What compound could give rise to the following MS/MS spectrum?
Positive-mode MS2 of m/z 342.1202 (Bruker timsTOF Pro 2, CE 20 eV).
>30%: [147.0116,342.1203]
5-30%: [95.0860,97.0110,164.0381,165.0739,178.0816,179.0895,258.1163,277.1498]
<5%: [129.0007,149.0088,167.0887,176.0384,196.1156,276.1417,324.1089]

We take [M+H]+, so the intact neutral weighs 342.1202 - 1.0073 = 341.1129 Da.
For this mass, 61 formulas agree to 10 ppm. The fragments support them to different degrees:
C11H18F3N5O2S -1.2 ppm, 98%
C16H23NO3S2 +2.9 ppm, 100%
C13H22ClF2N3OS -3.2 ppm, 97%
Tied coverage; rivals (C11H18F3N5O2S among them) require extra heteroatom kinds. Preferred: C16H23NO3S2, +2.9 ppm, RDBE 6.
Can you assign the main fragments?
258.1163 C12H20NO3S+, loss of C4H4S
179.0895 C11H15S+, loss of C5H9NO3S
164.0381 C5H10NO3S+, loss of C11H14S
147.0116 C5H7O3S+, loss of C11H17NS
97.0110 C5H5S+, loss of C11H19NO3S
Likely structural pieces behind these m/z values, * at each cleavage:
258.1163 *C1(CNC(=O)CC2CS(=O)(=O)C2)CCCCC1
179.0895 *CC1(c2cccs2)CCCCC1
164.0381 *NC(=O)CC1CS(=O)(=O)C1
147.0116 *C(=O)CC1CS(=O)(=O)C1
In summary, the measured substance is c1(C2(CNC(=O)CC3CS(=O)(=O)C3)CCCCC2)cccs1, of composition C16H23NO3S2.
Be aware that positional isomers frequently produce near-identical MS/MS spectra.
